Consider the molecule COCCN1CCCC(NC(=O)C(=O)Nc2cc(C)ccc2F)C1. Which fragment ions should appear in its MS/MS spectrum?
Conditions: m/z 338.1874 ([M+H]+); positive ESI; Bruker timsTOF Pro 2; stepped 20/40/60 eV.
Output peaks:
82.066	5
84.082	8
110.097	12
114.092	2
142.123	27
153.103	43
185.129	30
306.162	7
338.189	100
CCS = 191.7
